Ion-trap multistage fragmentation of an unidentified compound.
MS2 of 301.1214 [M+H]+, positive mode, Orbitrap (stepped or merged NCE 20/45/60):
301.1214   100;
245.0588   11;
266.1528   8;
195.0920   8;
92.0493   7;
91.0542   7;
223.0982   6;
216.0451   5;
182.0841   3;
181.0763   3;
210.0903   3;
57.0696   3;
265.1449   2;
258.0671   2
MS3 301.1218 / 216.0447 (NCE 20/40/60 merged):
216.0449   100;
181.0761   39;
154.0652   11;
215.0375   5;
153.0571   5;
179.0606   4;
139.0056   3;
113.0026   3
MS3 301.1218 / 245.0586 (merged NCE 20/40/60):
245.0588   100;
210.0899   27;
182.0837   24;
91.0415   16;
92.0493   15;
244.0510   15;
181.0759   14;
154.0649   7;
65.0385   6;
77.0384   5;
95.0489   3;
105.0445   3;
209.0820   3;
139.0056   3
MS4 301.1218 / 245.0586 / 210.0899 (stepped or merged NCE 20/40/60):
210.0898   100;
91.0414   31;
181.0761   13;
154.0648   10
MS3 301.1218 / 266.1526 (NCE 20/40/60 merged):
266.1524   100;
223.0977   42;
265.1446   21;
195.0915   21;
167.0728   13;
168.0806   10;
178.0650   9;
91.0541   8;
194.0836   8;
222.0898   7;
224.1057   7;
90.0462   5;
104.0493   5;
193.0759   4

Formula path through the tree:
C16H18ClN4+, minus C4H8 gives C12H10ClN4+, minus Cl gives C12H10N4+
C16H18ClN4+, minus Cl gives C16H18N4+
- Formula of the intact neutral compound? C16H17ClN4
- Predicted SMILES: CCCCc1ccc(-n2nc3cc(N)c(Cl)cc3n2)cc1
